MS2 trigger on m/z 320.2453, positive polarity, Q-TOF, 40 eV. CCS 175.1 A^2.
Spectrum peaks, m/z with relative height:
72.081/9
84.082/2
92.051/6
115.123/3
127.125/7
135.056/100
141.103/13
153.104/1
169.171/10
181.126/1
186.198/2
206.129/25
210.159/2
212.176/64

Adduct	[M+H]+
Formula	C17H29N5O
Groups	tertiary amine; urea; pyridine; piperazine
Smiles	CCN1CCN(CC(C)CNC(=O)NCc2cccnc2)CC1
